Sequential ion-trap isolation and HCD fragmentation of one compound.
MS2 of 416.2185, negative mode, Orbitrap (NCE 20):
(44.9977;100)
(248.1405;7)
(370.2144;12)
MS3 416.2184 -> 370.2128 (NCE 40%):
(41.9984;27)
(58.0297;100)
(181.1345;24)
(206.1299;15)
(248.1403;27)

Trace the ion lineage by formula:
C22H30N3O5- -(CH2O2)-> C21H28N3O3-
Which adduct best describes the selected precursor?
[M+HCOO]-
What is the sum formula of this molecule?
C21H29N3O3
Give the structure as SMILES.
CC(=O)NCC12CC(C(=O)NCCc3ccccc3)(C1)C1(CCNCC1)O2
